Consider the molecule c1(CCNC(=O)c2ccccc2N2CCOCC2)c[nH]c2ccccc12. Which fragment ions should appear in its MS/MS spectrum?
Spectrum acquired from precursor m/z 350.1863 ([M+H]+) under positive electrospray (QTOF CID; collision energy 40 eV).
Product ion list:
big peaks (> 30 %): [144.0813 [C10H10N+]; 190.0868 [C11H12NO2+]; 160.0761 [C10H10NO+]]
mid-size peaks (5–30 %): [146.0604 [C9H8NO+]; 132.0812 [C9H10N+]; 105.0338 [C7H5O+]; 172.0761 [C11H10NO+]; 118.0661 [C8H8N+]; 117.0705 [C9H9+]; 117.0576 [C8H7N+]; 143.0734 [C10H9N+]; 115.0545 [C9H7+]]
small peaks (≤ 5 %): [162.0920 [C10H12NO+]; 128.0507 [C9H6N+]; 91.0546; 132.0450 [C8H6NO+]]
CCS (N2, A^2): 179.1
